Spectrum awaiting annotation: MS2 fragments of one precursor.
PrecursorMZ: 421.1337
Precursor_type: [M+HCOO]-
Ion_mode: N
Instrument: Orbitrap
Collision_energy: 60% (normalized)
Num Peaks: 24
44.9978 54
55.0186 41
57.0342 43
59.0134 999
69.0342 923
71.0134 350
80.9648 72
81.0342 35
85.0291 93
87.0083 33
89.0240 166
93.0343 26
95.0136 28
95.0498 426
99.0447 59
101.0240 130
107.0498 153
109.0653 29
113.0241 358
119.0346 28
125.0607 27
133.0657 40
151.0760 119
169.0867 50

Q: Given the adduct [M+HCOO]-, what is the neutral mass? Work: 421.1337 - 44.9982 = 376.1355 Da.
Within 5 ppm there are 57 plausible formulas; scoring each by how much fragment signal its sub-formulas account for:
C17H25FO6S -0.2 ppm, 100%
C13H24N6O3S2 +1.0 ppm, 100%
C20H24O5S +2.8 ppm, 100%
C16H24O10 -3.9 ppm, 98%
Tie-break: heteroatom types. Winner C16H24O10 (-3.9 ppm, RDBE 5); runner-up C20H24O5S needs more element kinds.
Explained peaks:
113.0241 C5H5O3-, loss of C12H20O9; hexuronic-acid or hexose ring fragment
95.0498 C6H7O-, loss of C11H18O11
71.0134 C3H3O2-, loss of C14H22O10
69.0342 C4H5O-, loss of C13H20O11
59.0134 C2H3O2-, loss of C15H22O10; acetate or sugar cross-ring ion
Candidate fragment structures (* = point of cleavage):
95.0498 *C1CC(O)C(C)C1*
71.0134 *C=C(*)C(=O)O
69.0342 *CC(O)C(*)C
Best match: Loganic acid (C16H24O10), SMILES CC1C(O)CC2C(C(=O)O)=COC(OC3OC(CO)C(O)C(O)C3O)C21
